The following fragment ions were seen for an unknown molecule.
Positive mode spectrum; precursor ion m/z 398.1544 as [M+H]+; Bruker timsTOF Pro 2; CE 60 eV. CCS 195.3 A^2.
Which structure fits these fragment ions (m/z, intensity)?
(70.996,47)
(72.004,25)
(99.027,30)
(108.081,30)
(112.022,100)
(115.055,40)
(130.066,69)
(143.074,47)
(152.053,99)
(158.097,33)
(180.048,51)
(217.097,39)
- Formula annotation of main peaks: 180.048 C9H10NOS+; 152.053 C8H10NS+; 143.074 C10H9N+; 130.066 C9H8N+; 112.022 C5H6NS+
- Give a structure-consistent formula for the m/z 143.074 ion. C10H9N+
- Which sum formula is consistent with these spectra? C21H23N3O3S
- Which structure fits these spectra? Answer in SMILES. C1(Cc2nc(C)c(C(=O)N3CCc4c(cccc4N4CCOC4=O)C3)s2)CC1
